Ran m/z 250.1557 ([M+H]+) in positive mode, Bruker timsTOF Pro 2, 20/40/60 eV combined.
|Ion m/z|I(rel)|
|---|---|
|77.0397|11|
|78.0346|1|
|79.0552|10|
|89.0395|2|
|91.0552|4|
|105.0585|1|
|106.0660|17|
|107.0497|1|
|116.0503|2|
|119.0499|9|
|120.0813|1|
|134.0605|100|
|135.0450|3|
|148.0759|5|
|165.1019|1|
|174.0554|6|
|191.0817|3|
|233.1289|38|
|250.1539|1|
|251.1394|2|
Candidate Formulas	C13H19N3O2 (+2.8 ppm), C11H24NO3P (-3.8 ppm), C8H20ClN7 (+6.2 ppm); 5 CHNOPSFCl formulas within 10 ppm
Formula	C13H19N3O2
Precursor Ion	C13H20N3O2+
Neutral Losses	H3N (ammonia) to 233.1289
Smiles	CC(C)NC(=O)N(C)Cc1cccc(C(N)=O)c1
